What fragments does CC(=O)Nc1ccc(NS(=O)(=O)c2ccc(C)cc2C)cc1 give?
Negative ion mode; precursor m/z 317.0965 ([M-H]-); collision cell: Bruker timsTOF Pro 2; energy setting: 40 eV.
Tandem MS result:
148.064: 100 [C8H8N2O-]
169.033: 78 [C8H9O2S-]
317.098: 63 [C16H17N2O3S-]
149.072: 59 [C8H9N2O-]
151.022: 37 [C8H7OS-]
133.041: 32 [C7H5N2O-]
210.116: 23
253.135: 22
